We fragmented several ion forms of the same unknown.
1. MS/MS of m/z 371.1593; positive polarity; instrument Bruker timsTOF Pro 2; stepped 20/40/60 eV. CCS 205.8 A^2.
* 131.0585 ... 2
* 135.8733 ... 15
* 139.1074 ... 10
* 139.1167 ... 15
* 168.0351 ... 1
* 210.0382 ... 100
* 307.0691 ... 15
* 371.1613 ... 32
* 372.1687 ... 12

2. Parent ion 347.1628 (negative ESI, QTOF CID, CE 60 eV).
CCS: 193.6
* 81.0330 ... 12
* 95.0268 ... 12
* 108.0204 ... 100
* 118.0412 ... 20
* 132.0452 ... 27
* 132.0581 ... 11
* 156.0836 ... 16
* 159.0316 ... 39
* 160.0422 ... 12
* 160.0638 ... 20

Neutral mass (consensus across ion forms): 348.1701 from 371.1593 as [M+Na]+, 348.1701 from 347.1628 as [M-H]-
Formula	C19H20N6O
Fragments	from the [M+Na]+ precursor, 210.0382 C8H5N5NaO+
Smiles	CCC1c2ccccc2CCN1C(=O)Nc1cnn(-c2ncccn2)c1
